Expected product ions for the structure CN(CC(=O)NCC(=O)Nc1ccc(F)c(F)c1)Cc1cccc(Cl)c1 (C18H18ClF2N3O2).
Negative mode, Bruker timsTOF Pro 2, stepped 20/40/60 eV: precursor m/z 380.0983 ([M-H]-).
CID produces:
# Dominant (30-100%)
128.0319 [C6H4F2N-] / 185.0535 [C8H7F2N2O-] / 380.0989 [C18H17ClF2N3O2-]
# Intermediate (5-30%)
251.0604
# Minor (0-5%)
254.0753
CCS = 189.8
